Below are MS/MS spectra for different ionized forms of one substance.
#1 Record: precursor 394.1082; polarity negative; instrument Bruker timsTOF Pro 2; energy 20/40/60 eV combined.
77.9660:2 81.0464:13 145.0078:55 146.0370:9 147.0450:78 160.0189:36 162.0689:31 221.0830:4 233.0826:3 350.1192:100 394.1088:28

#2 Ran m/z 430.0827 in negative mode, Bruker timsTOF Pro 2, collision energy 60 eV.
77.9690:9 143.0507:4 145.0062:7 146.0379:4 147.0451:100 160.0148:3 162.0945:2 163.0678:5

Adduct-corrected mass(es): 395.1155 from 394.1082 as [M-H]-, 395.1133 from 430.0827 as [M+Cl]-.
Formula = C17H21N3O6S
Fragments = from the [M-H]- precursor, 350.1192 C16H20N3O4S-, 160.0189 C4H6N3O2S-, 147.0450 C9H7O2-, 145.0078 C4H5N2O2S-, 81.0464 C4H5N2-
Smiles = c1c(OC)c(OC)cc2c1C(CC(=O)O)N(S(=O)(=O)c1ccnn1C)CC2
